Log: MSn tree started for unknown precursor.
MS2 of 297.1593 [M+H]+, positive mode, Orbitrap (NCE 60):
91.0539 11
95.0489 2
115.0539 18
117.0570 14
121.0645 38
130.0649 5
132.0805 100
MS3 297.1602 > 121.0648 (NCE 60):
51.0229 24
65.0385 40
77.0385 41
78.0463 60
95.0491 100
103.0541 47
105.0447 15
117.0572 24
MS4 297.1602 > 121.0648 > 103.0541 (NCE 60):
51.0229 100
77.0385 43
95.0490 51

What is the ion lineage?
C18H21N2O2+ -(C10H12N2O)-> C8H9O+ -(H2O)-> C8H7+
Formula: C18H20N2O2
Smiles: COc1cccc(CC(=O)NC2Cc3ccccc3C2N)c1
